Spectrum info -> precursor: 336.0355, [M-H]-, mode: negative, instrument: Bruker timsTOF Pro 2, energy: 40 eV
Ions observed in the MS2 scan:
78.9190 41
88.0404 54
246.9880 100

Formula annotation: C14H16BrN3O2. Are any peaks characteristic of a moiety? 78.9190 = bromide. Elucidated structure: COCC(=O)NC(C)c1nc(-c2ccc(Br)cc2)c[nH]1.
